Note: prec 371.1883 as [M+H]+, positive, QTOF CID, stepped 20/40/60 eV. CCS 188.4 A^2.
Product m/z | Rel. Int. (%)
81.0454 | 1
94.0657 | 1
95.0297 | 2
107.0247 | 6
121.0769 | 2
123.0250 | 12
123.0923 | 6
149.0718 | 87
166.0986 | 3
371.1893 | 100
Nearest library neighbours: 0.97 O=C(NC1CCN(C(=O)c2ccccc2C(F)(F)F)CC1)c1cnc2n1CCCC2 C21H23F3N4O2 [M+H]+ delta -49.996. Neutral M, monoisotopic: 370.1805. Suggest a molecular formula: C20H23FN4O2. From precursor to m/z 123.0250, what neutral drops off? C13H20N4O. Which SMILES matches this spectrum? O=C(NC1CCN(C(=O)c2ccccc2F)CC1)c1cnc2n1CCCC2. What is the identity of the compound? N-[1-(2-fluorobenzoyl)piperidin-4-yl]-5H,6H,7H,8H-imidazo[1,2-a]pyridine-3-carboxamide.
